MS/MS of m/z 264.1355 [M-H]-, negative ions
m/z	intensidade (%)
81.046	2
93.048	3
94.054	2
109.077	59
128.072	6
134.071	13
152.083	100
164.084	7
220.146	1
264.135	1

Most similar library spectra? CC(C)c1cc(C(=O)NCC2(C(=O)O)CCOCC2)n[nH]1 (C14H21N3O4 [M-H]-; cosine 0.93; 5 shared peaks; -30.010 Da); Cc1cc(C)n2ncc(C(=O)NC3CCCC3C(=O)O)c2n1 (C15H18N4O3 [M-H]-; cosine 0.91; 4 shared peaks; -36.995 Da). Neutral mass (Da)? 265.1426. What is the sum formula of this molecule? C13H19N3O3. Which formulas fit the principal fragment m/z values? 164.084 C8H10N3O-; 152.083 C7H10N3O-; 134.071 C7H8N3-; 128.072 C6H10NO2-; 109.077 C6H9N2-. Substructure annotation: carboxylic acid; amide; pyrazole. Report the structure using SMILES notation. CC(C)c1cc(C(=O)NCC2(C(=O)O)CCC2)n[nH]1. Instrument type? Bruker timsTOF Pro 2. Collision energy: 40 eV. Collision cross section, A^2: 168.5.
